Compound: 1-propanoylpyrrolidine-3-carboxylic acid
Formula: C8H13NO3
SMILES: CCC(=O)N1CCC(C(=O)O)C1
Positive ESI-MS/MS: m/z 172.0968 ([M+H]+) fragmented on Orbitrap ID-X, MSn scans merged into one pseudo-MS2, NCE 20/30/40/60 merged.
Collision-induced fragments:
Intense, over 30%: 70.065, 98.060, 116.070. Moderate, 5 to 30%: 41.039, 43.018, 45.033, 55.054, 57.033, 69.033, 87.044, 172.097. Faint, up to 5%: 42.034, 44.013, 68.049, 154.086.
